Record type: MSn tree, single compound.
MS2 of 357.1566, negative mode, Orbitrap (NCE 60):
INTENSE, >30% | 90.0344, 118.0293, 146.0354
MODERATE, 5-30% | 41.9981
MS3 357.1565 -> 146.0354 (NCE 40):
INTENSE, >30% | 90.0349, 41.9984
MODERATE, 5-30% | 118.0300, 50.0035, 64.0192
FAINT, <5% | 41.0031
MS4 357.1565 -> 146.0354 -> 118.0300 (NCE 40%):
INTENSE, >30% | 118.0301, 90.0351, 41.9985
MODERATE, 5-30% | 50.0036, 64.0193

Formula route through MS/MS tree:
C18H21N4O4- -(C11H17NO3)-> C7H4N3O- -(N2)-> C7H4NO-
1. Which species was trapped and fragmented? [M-H]-
2. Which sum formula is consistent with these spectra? C18H22N4O4
3. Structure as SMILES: O=C(O)CCC1CCCN(C(=O)CCn2nnc3ccccc3c2=O)C1
